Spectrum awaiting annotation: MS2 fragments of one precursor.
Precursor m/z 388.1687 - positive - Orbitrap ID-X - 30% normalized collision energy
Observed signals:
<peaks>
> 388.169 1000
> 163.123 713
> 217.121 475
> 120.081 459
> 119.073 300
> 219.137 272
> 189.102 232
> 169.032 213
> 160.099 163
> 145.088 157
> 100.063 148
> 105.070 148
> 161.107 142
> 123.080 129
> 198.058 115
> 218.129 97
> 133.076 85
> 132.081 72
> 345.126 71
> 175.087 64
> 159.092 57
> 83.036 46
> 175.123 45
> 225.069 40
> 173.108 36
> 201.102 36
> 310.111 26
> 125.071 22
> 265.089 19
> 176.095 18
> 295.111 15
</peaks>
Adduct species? [M+H]+. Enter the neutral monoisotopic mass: 387.1617. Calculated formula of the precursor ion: C20H26N3O3S+. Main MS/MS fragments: 189.102 C11H13N2O+, 169.032 C8H9O2S+, 163.123 C10H15N2+, 120.081 C8H10N+, 119.073 C8H9N+. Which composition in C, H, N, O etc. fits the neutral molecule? C20H25N3O3S. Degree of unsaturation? 10. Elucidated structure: Cc1ccc(C)c(S(=O)(=O)NCC(=O)N2CCN(c3ccccc3)CC2)c1.
